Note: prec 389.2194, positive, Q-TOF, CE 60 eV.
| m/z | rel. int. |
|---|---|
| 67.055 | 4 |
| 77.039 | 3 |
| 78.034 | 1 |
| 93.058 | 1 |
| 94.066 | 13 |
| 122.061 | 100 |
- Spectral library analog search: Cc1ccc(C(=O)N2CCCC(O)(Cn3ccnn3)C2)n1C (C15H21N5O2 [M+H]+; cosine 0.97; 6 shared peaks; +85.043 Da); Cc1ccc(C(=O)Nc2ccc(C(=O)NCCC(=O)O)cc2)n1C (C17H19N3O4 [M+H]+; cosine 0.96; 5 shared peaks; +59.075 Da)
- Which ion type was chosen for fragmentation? [M+H]+
- Possible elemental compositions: C17H29FN4O5 (-0.2 ppm), C19H33ClN2O4 (-2.0 ppm), C20H28N4O4 (+2.8 ppm), C12H27F3N8O3 (-9.5 ppm); 67 CHNOPSFCl formulas within 10 ppm
- Empirical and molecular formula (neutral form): C20H28N4O4
- Which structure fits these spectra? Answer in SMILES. COC1(c2nc(C3CCOCC3)no2)CCN(C(=O)c2ccc(C)n2C)CC1
